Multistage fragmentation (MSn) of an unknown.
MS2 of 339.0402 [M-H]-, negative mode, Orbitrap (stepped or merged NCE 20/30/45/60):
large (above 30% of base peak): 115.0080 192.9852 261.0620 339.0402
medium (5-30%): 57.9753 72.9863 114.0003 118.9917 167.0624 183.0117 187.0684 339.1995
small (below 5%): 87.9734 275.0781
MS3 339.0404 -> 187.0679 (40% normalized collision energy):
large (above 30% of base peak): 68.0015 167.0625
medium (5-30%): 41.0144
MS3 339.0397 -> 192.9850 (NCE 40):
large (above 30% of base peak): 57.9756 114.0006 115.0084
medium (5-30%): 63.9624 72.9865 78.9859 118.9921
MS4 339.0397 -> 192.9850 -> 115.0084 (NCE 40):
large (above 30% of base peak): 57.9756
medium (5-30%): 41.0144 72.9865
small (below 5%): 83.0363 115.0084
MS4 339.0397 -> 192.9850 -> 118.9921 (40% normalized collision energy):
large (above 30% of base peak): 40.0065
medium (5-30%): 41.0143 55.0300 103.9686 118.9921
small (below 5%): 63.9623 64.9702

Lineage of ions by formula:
C10H13F2N4O3S2- -(C7H8F2O)-> C3H5N4O2S2- -(CH2O2S)-> C2H3N4S-
- Which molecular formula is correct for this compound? C10H14F2N4O3S2
- Please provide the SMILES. CS(=O)(=O)Nc1nnc(NC(=O)C2CCCC(F)(F)C2)s1
